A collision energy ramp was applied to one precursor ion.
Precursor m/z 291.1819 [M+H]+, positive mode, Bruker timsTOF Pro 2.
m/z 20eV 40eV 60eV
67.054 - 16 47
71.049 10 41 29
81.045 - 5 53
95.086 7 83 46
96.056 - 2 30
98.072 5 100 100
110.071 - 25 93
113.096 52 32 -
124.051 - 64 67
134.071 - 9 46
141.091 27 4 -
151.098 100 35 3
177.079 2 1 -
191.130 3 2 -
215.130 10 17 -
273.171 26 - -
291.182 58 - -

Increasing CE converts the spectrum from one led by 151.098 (C7H11N4+) to one led by 98.072 (C4H8N3+).
For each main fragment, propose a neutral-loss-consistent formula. 273.171 C15H21N4O+; 215.130 C12H15N4+; 151.098 C7H11N4+; 141.091 C8H13O2+; 134.071 C7H8N3+; 124.051 C5H6N3O+; 113.096 C7H13O+; 110.071 C5H8N3+. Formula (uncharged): C15H22N4O2. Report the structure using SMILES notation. CCC1OCCCC1C(=O)Nc1cc(C)n(CCC#N)n1.
